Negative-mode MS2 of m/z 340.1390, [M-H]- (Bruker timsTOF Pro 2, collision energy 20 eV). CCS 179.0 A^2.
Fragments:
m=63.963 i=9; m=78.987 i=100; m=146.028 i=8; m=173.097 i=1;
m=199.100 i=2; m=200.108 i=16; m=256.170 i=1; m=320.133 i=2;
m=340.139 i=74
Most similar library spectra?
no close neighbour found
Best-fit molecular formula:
C17H24FNO3S
Which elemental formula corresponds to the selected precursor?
C17H23FNO3S-
What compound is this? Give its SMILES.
CC(CS(C)(=O)=O)C(=O)NC(c1ccccc1F)C1CCCC1
